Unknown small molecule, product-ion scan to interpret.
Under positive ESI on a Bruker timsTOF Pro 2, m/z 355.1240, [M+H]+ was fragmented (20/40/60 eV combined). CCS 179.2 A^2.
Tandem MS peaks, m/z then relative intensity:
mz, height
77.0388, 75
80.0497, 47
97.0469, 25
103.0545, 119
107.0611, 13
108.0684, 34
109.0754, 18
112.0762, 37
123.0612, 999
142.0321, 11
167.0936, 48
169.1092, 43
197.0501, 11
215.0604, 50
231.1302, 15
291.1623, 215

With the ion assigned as [M+H]+, the free molecule has mass 355.1240 - 1.0073 = 354.1167.
Elemental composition C15H19FN4O3S (+1.5 ppm, RDBE 8), picked from 95 formulas within 10 ppm.
Identify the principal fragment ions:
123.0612 C8H8F+, loss of C7H12N4O3S
108.0684 C6H8N2+, loss of C9H12FN2O3S
103.0545 C8H7+, loss of C7H13FN4O3S
80.0497 C5H6N+, loss of C10H14FN3O3S
77.0388 C6H5+, loss of C9H15FN4O3S; phenyl
This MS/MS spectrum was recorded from COC1CN(S(=O)(=O)Cc2ccc(C)cc2F)CC1c1c[nH]nn1, which has the formula C15H19FN4O3S.
Can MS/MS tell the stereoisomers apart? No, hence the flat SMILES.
